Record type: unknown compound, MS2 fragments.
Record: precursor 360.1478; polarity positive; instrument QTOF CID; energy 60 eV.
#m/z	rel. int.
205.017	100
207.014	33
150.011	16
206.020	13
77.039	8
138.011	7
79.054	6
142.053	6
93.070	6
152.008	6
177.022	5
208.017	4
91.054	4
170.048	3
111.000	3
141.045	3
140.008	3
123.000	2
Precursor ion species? [M+H]+. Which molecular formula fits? C19H22ClN3O2. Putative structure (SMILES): O=C(c1cn(-c2cccc(Cl)c2)cn1)N1CCC12CCC(CO)CC2. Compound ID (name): {1-[1-(3-chlorophenyl)-1H-imidazole-4-carbonyl]-1-azaspiro[3.5]nonan-7-yl}methanol.
